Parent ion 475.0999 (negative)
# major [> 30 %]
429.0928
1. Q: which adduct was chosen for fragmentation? [M+HCOO]-
2. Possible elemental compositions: C15H22Cl2F6N2O (+0.8 ppm), C21H22N2O4S2 (-0.9 ppm), C20H18N2O9 (+1.1 ppm), C12H16FN10O5P (-2.3 ppm), C15H19ClF4N4O4 (-3.3 ppm); 149 CHNOPSFCl formulas within 5 ppm
3. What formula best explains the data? C21H22N2O4S2
4. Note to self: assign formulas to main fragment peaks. 429.0928 C21H21N2O4S2-
5. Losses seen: CH2O2 (formic acid from the adduct) to 429.0928
6. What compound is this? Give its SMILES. c1c(NC(=O)c2ccc(S(=O)(=O)N(C)CC3CCCO3)cc2)ccc2sccc12
7. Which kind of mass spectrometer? Orbitrap ID-X
8. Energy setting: 15% (normalized)
